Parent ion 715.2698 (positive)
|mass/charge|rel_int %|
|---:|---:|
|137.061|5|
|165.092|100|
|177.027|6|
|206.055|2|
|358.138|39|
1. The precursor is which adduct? [2M+H]+
2. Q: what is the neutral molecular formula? C16H18F3N3O3
3. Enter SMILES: CCOc1cc(CNC(=O)c2cnn(CC(F)(F)F)c2)ccc1OC
4. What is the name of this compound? N-[(3-ethoxy-4-methoxyphenyl)methyl]-1-(2,2,2-trifluoroethyl)-1H-pyrazole-4-carboxamide
5. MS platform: Bruker timsTOF Pro 2
6. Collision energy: 20/40/60 eV combined
7. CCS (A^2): 251.3
